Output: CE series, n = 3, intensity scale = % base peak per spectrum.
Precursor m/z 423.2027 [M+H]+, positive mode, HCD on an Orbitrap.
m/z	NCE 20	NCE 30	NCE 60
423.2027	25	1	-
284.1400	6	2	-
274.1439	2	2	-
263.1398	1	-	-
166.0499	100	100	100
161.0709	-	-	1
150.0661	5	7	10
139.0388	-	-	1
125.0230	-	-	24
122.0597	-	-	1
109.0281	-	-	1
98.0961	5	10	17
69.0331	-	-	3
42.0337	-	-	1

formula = C23H26N4O4
smiles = COc1cc(=O)n(C)cc1C(=O)N1CCC(Cn2c(C)nc3ccccc3c2=O)CC1
